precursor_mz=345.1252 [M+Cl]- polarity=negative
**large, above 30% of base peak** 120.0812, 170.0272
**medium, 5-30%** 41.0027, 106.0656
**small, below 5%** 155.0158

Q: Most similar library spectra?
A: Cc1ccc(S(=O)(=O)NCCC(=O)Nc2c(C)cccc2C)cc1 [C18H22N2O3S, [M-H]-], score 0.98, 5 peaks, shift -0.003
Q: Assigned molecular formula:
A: C15H23ClN4O
Q: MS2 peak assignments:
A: 106.0656 C7H8N-; 41.0027 C2HO-
Q: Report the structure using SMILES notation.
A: CN(c1ncc(Cl)cn1)C1CCN(CC2CCCO2)CC1
Q: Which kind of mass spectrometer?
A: Orbitrap ID-X
Q: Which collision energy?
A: NCE 60%
